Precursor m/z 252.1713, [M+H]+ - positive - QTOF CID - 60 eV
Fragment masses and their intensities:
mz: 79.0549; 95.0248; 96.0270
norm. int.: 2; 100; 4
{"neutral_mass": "251.1634", "candidate_formulas": "C10H22FN3O3 (-2.0 ppm), C13H21N3O2 (+2.6 ppm), C12H26ClNO2 (-4.7 ppm), C8H22ClN7 (+6.0 ppm); 5 CHNOPSFCl formulas within 10 ppm", "formula": "C13H21N3O2", "precursor_ion": "C13H22N3O2+", "fragments": "95.0248 C4H3N2O+", "groups": "amide; pyrazole", "smiles": "CC(C)n1ccc(C(=O)NCC2CCCCO2)n1"}
